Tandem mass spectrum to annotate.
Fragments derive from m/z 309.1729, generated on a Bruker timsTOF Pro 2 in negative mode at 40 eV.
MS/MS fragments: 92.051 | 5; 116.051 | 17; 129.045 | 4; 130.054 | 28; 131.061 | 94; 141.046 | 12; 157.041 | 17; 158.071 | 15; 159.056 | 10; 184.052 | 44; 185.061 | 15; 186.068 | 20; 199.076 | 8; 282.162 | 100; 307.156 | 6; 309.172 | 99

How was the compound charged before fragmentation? [M-H]-
What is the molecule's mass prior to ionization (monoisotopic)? 310.1794
Precursor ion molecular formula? C18H21N4O-
Interpreted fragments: 282.162 C17H20N3O-; 186.068 C10H8N3O-; 185.061 C10H7N3O-; 184.052 C10H6N3O-; 158.071 C9H8N3-
Propose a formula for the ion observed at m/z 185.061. C10H7N3O-
What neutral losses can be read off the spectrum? CHN (hydrogen cyanide) to 282.162
Suggest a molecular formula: C18H22N4O
Calculate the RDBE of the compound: 10
functional_groups: amide; secondary amine; benzene ring; pyrrolidine; pyrazole
Structure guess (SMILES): O=C(Nc1cnn(-c2ccccc2)c1)C1CC2CCCCC2N1
